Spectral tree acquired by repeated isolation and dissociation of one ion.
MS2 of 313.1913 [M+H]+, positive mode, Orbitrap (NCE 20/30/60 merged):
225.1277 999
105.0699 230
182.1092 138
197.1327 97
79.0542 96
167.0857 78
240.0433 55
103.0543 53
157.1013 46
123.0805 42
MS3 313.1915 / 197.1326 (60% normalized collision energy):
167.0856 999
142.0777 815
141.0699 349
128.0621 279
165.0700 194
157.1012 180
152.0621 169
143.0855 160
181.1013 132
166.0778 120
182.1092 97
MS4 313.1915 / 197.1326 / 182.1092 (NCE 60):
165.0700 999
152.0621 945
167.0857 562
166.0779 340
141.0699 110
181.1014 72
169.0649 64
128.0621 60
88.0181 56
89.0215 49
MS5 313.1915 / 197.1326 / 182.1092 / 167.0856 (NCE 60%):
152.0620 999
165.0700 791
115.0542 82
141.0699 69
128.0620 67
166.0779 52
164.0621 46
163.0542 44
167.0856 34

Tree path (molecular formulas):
C19H25N2O2+, minus C4H8N2O2 gives C15H17+, minus CH3 gives C14H14+, minus CH3 gives C13H11+
Question: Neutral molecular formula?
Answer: C19H24N2O2
Question: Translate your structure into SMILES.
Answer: Cc1cc(C)cc(Oc2ccc(CNC(=O)C(C)N)cc2C)c1
